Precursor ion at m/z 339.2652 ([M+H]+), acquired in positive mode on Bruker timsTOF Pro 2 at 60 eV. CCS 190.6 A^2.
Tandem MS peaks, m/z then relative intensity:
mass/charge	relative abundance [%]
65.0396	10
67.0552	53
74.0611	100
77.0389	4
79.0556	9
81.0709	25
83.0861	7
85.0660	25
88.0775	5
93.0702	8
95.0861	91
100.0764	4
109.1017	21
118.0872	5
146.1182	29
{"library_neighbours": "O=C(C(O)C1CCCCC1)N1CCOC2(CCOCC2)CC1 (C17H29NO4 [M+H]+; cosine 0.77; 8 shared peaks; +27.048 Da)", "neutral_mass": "338.2569", "formula": "C19H34N2O3", "fragments": "146.1182 C7H16NO2+; 109.1017 C8H13+; 95.0861 C7H11+; 85.0660 C5H9O+; 81.0709 C6H9+; 74.0611 C3H8NO+; 67.0552 C5H7+; 65.0396 C5H5+", "smiles": "O=C(NC1CCC2(CCCCC2)CC1)N(CCO)C1CCOCC1"}
